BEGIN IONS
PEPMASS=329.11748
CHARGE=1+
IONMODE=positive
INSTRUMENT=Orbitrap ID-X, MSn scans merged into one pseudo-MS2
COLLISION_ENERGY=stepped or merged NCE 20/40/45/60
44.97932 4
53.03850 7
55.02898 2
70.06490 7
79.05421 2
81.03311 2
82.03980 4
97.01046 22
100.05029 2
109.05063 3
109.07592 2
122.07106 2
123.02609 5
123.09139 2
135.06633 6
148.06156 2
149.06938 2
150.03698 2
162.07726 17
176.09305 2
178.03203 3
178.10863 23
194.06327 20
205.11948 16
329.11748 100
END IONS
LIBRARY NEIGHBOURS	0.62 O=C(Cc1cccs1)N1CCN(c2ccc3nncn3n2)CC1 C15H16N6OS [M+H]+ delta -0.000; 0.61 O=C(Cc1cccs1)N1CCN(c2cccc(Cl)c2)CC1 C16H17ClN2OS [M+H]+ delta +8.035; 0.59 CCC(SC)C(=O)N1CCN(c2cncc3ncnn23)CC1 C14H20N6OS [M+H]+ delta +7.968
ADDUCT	[M+H]+
FORMULA	C15H16N6OS
PRECURSOR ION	C15H17N6OS+
GROUPS	amide; piperazine; thiophene
SMILES	O=C(Cc1cccs1)N1CCN(c2cnn3cnnc3c2)CC1
NAME	2-(THIOPHEN-2-YL)-1-(4-{[1,2,4]TRIAZOLO[4,3-B]PYRIDAZIN-7-YL}PIPERAZIN-1-YL)ETHAN-1-ONE
